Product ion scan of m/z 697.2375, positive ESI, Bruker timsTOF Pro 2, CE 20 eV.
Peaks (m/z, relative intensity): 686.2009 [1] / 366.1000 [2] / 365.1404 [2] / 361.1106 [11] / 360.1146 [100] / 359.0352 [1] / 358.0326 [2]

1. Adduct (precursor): [2M+Na]+
2. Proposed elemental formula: C16H17F2N3O3
